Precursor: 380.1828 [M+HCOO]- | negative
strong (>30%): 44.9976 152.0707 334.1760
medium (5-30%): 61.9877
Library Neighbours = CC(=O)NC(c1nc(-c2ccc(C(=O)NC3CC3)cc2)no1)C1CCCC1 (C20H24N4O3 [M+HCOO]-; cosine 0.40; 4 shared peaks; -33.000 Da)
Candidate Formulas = C17H25N3O4 (+0.3 ppm), C15H27F2N3OS (+0.9 ppm), C14H26FN3O5 (-3.1 ppm), C12H25F4N3O3 (+4.2 ppm), C20H24F3N (-4.4 ppm); 14 CHNOPSFCl formulas within 5 ppm
Formula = C17H25N3O4
Fragments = 334.1760 C17H24N3O4-
Groups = methoxy; tertiary amine; urea; benzene ring
Smiles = C1CC(N2CC(NC(=O)Nc3cc(OC)cc(OC)c3)C2)CCO1
Name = 1-(3,5-Dimethoxyphenyl)-3-[1-(oxan-4-yl)azetidin-3-yl]urea
Instrument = Orbitrap ID-X
Collision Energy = NCE 20%
